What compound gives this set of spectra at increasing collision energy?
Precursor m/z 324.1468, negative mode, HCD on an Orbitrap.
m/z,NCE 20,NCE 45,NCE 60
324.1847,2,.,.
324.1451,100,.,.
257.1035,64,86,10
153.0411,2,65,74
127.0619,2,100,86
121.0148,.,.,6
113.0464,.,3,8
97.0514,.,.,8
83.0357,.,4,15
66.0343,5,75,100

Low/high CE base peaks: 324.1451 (C17H18N5O2-) / 66.0343 (C4H4N-).
Question: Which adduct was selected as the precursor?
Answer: [M-H]-
Question: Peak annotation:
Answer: 257.1035 C13H13N4O2-; 153.0411 C5H5N4O2-; 127.0619 C4H7N4O-; 83.0357 C2H3N4-; 66.0343 C4H4N-
Question: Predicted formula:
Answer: C17H19N5O2
Question: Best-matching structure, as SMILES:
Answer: COCc1nc(NC(=O)CC(c2ccccc2)n2cccc2)n[nH]1
